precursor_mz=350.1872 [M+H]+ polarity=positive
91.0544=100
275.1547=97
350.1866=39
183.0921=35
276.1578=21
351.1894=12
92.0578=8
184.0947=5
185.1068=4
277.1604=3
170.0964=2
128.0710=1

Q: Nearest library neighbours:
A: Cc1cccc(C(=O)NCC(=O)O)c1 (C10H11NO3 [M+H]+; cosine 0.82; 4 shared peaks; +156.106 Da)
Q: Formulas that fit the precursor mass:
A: C21H23N3O2 (+2.6 ppm), C13H24F5N3O2 (+3.0 ppm), C16H24ClN7 (+5.0 ppm), C17H29ClFNO3 (-5.9 ppm); 38 CHNOPSFCl formulas within 10 ppm
Q: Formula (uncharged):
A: C21H23N3O2
Q: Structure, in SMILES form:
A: C(=O)(COCc1ccccc1)NC1CCN(c2ccccc2C#N)CC1
Q: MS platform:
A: Bruker timsTOF Pro 2
Q: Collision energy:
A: 20 eV
Q: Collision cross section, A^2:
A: 185.5
